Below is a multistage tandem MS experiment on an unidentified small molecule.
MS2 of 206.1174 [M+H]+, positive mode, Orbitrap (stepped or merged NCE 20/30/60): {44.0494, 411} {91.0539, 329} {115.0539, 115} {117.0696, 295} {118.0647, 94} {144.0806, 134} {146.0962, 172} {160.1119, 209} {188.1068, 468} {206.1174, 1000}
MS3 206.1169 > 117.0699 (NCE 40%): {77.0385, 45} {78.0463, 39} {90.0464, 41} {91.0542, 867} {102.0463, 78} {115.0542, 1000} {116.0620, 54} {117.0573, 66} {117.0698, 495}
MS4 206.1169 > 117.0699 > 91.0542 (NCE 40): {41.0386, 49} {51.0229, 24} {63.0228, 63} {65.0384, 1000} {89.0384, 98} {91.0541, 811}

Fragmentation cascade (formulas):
C12H16NO2+ -(C3H7NO2)-> C9H9+ -(C2H2)-> C7H7+
Formula	C12H15NO2
Smiles	O=C(O)C1CNCC(c2ccccc2)C1
